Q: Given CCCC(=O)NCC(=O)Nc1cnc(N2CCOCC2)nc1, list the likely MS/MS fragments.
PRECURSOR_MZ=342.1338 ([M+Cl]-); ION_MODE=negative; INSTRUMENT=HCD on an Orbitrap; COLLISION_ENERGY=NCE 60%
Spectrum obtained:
- 236.113 | 1.00
- 179.092 | 0.92
- 134.059 | 0.14
- 126.055 | 0.10
- 133.051 | 0.07
- 135.066 | 0.06
- 41.998 | 0.05
- 98.060 | 0.03
